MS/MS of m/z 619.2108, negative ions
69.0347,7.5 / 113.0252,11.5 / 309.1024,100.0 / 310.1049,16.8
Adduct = [2M-H]-
Formula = C15H19ClN2O3
Fragments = 113.0252 C5H5O3-; 69.0347 C4H5O-
Groups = carboxylic acid; amide; aniline nitrogen; benzene ring; piperazine; aryl chloride
Smiles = O=C(O)CCCC(=O)N1CCN(c2ccccc2Cl)CC1
Instrument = Bruker timsTOF Pro 2
Collision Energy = stepped 20/40/60 eV
Ccs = 238.4
